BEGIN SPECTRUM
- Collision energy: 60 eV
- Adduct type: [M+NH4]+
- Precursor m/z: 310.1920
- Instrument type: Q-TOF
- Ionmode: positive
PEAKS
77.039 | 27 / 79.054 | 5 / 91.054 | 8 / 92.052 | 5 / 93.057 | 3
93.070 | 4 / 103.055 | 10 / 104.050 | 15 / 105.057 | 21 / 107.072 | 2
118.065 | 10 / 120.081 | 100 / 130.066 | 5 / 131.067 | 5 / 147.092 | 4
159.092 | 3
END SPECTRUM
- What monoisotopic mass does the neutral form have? 292.1587
- Determine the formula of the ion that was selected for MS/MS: C16H25FN3O2+
- Main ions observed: 130.066 C9H8N+; 120.081 C8H10N+; 118.065 C8H8N+; 105.057 C7H7N+; 104.050 C7H6N+; 103.055 C8H7+; 91.054 C7H7+; 77.039 C6H5+
- m/z 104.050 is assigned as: C7H6N+
- The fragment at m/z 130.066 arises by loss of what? C7H17FN2O2
- Which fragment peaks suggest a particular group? 91.054 = benzyl/tropylium; 77.039 = phenyl
- Which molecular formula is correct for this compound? C16H21FN2O2
- What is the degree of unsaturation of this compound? 7
- Functional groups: amide, secondary amine, benzene ring, piperidine, morpholine, aryl fluoride
- SMILES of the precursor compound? O=C(C1CCCNC1)N1CCOC(c2ccccc2F)C1
